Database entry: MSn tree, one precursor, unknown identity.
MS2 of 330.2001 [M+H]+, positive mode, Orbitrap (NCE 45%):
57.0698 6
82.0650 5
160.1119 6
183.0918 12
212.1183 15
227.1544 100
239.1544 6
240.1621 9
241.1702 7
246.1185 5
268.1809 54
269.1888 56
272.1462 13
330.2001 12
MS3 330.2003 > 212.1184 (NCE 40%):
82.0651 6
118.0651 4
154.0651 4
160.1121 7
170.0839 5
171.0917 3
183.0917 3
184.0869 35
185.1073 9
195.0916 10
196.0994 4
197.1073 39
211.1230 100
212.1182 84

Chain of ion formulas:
C19H28N3S+ -(C6H14S)-> C13H14N3+
1. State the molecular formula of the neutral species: C19H27N3S
2. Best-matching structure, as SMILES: CCSC1=NC2(CCNCC2)N=C1c1ccc(C(C)(C)C)cc1
